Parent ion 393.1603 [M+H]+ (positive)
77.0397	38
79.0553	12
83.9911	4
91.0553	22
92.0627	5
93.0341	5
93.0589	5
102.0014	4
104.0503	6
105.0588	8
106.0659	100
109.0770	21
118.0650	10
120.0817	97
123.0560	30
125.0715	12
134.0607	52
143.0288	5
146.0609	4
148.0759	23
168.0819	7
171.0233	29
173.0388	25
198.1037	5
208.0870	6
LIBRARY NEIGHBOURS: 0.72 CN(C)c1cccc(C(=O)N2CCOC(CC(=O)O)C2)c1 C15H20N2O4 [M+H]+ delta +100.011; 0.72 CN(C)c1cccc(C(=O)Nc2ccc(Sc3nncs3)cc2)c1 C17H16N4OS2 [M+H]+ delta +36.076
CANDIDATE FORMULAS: C18H24N4O4S (+3.1 ppm), C22H16N8 (+8.2 ppm), C12H21FN8O6 (-9.7 ppm); 132 CHNOPSFCl formulas within 10 ppm
FORMULA: C18H24N4O4S
PRECURSOR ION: C18H25N4O4S+
FRAGMENTS: 148.0759 C9H10NO+, 134.0607 C8H8NO+, 120.0817 C8H10N+, 109.0770 C6H9N2+, 106.0659 C7H8N+, 91.0553 C7H7+, 79.0553 C6H7+, 77.0397 C6H5+
SMILES: c1cccc(N(C)C(=O)Cn2nc(C)c(S(=O)(=O)N3CCOCC3)c2C)c1
INSTRUMENT: Bruker timsTOF Pro 2
COLLISION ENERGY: 60 eV
CCS: 194.6
